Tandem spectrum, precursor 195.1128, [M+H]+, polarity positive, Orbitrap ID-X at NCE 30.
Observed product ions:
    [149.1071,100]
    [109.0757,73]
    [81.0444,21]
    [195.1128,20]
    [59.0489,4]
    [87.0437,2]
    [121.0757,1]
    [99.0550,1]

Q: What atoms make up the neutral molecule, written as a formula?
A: C10H14N2O2
Q: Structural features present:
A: carboxylic acid; pyrazole
Q: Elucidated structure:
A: CC(C)(C(=O)O)n1ccc(C2CC2)n1
